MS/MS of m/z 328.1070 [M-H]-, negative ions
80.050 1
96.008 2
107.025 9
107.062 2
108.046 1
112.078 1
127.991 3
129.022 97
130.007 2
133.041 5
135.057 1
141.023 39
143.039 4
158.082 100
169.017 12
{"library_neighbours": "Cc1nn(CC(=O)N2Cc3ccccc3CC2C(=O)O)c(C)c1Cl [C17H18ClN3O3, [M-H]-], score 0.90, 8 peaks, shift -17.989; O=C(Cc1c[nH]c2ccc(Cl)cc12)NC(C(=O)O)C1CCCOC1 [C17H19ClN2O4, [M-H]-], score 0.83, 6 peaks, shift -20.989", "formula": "C14H20ClN3O4", "precursor_ion": "C14H19ClN3O4-", "smiles": "Cc1nn(CC(=O)N(CC(=O)O)C2CCOCC2)c(C)c1Cl", "instrument": "Bruker timsTOF Pro 2", "collision_energy": "60 eV", "ccs": "181.1"}
